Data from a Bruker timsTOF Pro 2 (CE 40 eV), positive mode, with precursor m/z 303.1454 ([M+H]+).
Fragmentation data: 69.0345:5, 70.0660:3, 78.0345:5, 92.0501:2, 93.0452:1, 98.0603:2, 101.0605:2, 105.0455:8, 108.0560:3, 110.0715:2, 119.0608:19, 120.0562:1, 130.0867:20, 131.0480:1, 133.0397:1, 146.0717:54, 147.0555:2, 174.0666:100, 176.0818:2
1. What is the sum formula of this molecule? C15H18N4O3
2. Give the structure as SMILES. COC(=O)C1(C)CN(C(=O)c2cnc3cc(C)nn3c2C)C1
